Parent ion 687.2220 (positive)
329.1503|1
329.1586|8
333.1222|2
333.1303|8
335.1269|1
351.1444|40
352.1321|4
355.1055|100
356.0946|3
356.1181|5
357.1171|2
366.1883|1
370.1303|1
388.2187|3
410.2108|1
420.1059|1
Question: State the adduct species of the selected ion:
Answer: [2M+Na]+
Question: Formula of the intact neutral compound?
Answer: C20H16N2O3
Question: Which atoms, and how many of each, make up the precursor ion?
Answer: C40H32N4NaO6+
Question: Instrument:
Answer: Bruker timsTOF Pro 2
Question: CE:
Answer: 20 eV
Question: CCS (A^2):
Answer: 258.0
